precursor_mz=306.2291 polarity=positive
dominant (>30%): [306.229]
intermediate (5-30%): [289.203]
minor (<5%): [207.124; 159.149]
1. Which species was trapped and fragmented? [M+H]+
2. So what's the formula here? C16H27N5O
3. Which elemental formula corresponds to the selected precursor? C16H28N5O+
4. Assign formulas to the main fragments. 289.203 C16H25N4O+
5. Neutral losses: H3N (ammonia) to 289.203
6. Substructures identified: methoxy, primary amine, piperidine, pyrrolidine, pyrimidine
7. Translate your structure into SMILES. COC1CC(CN)N(c2cc(N3CCC(C)CC3)ncn2)C1
8. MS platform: Orbitrap ID-X
9. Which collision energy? 20% (normalized)
